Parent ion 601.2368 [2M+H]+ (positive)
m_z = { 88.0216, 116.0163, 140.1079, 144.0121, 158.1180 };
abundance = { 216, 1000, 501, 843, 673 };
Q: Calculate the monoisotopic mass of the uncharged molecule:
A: 300.1144
Q: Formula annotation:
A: C13H20N2O4S
Q: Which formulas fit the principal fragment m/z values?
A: 158.1180 C8H16NO2+, 144.0121 C5H6NO2S+, 140.1079 C8H14NO+, 116.0163 C4H6NOS+, 88.0216 C3H6NS+
Q: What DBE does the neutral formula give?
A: 5
Q: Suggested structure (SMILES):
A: C(C(=O)N1CCCCC1CCC(=O)O)N1CSCC1=O
Q: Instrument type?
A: Bruker timsTOF Pro 2
Q: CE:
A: 60 eV
Q: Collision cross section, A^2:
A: 222.0
